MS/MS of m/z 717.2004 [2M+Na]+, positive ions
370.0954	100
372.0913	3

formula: C15H17N5O3S
instrument: Bruker timsTOF Pro 2
collision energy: 40 eV
ccs: 265.7
